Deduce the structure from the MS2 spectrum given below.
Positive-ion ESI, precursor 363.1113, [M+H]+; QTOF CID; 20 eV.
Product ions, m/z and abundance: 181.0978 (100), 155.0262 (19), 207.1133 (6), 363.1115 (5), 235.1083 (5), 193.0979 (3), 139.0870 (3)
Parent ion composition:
C18H20ClN2O4+
Which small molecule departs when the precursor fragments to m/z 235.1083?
C6H5ClO
Which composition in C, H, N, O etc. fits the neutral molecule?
C18H19ClN2O4
Annotation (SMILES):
COc1ccc(NC(C)=O)cc1NC(=O)C(C)Oc1cccc(Cl)c1
